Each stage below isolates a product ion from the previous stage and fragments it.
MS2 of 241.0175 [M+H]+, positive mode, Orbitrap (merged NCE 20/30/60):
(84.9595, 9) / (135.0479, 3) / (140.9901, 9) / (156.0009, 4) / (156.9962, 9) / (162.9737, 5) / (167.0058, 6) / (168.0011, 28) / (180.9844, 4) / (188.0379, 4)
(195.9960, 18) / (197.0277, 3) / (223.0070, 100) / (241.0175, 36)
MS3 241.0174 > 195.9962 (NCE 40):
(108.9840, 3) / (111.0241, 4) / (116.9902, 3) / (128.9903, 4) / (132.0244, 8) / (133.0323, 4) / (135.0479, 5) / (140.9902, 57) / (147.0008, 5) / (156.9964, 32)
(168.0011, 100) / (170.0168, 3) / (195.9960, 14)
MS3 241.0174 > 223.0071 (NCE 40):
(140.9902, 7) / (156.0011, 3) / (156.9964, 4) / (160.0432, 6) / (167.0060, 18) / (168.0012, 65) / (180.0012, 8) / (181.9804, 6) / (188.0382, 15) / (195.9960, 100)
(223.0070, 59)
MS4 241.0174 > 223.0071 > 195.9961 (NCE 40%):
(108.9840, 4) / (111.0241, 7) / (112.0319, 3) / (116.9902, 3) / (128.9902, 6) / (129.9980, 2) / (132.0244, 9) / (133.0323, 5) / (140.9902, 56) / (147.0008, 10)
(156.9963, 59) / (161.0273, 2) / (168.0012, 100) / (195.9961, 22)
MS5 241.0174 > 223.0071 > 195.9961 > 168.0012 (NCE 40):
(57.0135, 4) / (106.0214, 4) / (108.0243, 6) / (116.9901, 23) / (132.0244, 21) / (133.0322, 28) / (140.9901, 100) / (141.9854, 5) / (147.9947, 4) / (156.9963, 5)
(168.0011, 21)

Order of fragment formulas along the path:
C10H7ClFN2O2+ -(CH3NO)-> C9H4ClFNO+
C10H7ClFN2O2+ -(H2O)-> C10H5ClFN2O+ -(CHN)-> C9H4ClFNO+ -(CO)-> C8H4ClFN+
FORMULA: C10H6ClFN2O2
SMILES: O=C(O)c1cn[nH]c1-c1ccc(F)c(Cl)c1
